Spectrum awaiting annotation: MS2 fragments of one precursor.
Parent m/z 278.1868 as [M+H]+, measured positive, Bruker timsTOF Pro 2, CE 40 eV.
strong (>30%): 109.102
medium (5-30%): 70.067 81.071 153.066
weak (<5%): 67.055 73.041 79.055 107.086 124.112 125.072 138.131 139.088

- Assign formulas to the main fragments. 153.066 C7H9N2O2+, 109.102 C8H13+, 81.071 C6H9+, 70.067 C4H8N+, 67.055 C5H7+
- Which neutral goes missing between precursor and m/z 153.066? C8H15N
- Predicted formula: C15H23N3O2
- Detected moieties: lactam, urea
- Propose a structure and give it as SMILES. O=C(NC1CC12CCCCC2)N1CC(=O)N(C2CC2)C1
